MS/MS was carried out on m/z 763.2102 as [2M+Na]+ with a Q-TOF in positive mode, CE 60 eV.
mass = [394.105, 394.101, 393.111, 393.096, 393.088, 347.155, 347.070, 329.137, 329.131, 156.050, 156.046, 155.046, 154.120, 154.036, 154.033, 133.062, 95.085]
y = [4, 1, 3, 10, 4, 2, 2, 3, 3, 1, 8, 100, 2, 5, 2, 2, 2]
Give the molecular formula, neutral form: C18H18N4O3S. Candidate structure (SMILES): CC(=O)N1c2ccc(S(=O)(=O)Nc3cccc4cn[nH]c34)cc2CC1C.
